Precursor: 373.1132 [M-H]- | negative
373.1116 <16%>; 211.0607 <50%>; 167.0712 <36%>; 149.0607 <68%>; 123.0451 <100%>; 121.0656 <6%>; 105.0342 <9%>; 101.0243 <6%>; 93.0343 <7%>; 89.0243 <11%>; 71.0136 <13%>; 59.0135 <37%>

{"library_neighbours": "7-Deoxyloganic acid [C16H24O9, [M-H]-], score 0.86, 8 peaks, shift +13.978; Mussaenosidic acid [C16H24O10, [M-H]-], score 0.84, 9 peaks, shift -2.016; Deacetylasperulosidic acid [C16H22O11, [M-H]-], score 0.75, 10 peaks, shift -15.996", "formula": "C16H22O10", "class": "Lipids and lipid-like molecules > Prenol lipids > Terpene glycosides", "np_class": "Terpenoids / Monoterpenoids", "smiles": "OC(=O)C1=COC(OC2OC(CO)C(O)C(O)C2O)C2C(CO)=CCC12", "name": "Geniposidic acid", "reported_from": "Eucommia ulmoides, Gardenia jasminoides, Galium mollugo, Cistanche tubulosa and 45 more", "instrument": "Orbitrap ID-X", "collision_energy": "stepped or merged NCE 20/30/60"}
